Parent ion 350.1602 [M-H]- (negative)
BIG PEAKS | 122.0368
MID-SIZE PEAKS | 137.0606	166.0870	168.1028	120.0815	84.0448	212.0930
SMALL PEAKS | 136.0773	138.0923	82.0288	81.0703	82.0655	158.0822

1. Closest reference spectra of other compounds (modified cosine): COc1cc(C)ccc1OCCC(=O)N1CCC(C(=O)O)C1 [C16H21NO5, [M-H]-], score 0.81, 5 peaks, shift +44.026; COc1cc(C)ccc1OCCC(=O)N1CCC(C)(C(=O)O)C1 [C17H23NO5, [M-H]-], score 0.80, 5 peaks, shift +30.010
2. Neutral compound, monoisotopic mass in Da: 351.1682
3. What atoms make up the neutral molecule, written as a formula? C18H25NO6
4. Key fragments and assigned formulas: 166.0870 C9H12NO2-; 137.0606 C8H9O2-; 122.0368 C7H6O2-
5. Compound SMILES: N(CC(=O)O)(C(=O)CCOc1ccc(C)cc1OC)C1CCOCC1
6. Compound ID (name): 2-[3-(2-methoxy-4-methylphenoxy)-N-(oxan-4-yl)propanamido]acetic acid
7. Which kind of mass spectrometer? Bruker timsTOF Pro 2
8. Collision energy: 40 eV
9. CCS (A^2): 212.7
